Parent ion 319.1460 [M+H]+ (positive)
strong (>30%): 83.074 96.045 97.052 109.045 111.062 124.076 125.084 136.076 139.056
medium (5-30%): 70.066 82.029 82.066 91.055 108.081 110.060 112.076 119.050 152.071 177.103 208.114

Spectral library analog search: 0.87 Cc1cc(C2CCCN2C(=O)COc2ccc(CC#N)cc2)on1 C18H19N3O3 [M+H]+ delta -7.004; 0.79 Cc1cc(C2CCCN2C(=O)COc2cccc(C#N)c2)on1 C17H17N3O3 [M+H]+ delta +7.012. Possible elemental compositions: C9H21ClF2N6O2 (+1.5 ppm), C17H19FN2O3 (+2.4 ppm), C12H20ClFN6O (+5.1 ppm), C10H16F2N8O2 (+7.2 ppm), C14H23FN2O3S (-8.2 ppm); 47 CHNOPSFCl formulas within 10 ppm. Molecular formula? C17H19FN2O3. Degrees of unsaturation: 9. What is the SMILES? c1(F)ccc(C)cc1OCC(=O)N1CCCC1c1cc(C)no1. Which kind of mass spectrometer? Bruker timsTOF Pro 2. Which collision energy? 40 eV. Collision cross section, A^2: 174.8.
